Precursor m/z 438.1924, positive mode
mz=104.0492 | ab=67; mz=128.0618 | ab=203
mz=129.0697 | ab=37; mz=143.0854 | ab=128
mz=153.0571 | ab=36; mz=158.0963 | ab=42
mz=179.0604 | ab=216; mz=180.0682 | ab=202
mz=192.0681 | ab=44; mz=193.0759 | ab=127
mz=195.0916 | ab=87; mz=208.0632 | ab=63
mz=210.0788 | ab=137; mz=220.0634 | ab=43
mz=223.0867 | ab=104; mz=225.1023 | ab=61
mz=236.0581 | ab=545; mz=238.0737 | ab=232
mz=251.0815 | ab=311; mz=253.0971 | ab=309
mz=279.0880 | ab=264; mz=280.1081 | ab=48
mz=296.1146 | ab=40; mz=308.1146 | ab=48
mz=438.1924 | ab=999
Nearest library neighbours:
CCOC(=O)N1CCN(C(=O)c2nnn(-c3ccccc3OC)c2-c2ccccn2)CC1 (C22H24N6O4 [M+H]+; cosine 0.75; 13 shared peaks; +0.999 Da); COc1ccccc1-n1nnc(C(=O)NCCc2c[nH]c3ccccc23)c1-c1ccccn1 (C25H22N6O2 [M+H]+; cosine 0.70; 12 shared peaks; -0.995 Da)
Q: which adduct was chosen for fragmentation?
[M+H]+
Formula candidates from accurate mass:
C26H23N5O2 (-0.1 ppm), C17H28F5NO6 (+3.3 ppm), C15H25F2N7O6 (+3.9 ppm); 76 CHNOPSFCl formulas within 5 ppm
Give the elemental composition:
C26H23N5O2
Elemental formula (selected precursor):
C26H24N5O2+
Note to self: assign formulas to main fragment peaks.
279.0880 C15H11N4O2+, 143.0854 C11H11+, 128.0618 C10H8+
Predicted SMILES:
COc1ccccc1-n1nnc(C(=O)N2CC=C(c3ccccc3)CC2)c1-c1ccccn1
MS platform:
Orbitrap ID-X, MSn scans merged into one pseudo-MS2
Which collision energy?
NCE 15/20/30/40/60 merged
